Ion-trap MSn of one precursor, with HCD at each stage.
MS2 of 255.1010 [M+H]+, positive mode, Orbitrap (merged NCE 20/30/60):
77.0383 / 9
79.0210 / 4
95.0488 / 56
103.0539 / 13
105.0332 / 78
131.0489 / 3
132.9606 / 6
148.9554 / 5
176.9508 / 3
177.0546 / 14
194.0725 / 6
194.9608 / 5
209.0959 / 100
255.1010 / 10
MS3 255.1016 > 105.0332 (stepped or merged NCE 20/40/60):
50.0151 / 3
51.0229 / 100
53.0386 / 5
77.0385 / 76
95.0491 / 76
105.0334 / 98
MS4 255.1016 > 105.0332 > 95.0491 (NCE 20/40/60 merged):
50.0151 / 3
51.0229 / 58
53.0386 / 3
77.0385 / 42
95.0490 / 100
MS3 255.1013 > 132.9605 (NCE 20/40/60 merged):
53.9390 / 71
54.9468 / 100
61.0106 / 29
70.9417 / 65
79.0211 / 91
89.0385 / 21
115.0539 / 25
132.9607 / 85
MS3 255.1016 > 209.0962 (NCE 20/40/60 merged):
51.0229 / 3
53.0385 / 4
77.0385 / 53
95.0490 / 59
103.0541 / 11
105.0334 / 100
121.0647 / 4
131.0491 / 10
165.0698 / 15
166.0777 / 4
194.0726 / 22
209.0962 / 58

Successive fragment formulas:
C16H15O3+ -(C9H10O2)-> C7H5O+
C16H15O3+ -(CH2O2)-> C15H13O+
Candidate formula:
C16H14O3
Give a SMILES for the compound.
CC(C(=O)O)c1cccc(C(=O)c2ccccc2)c1
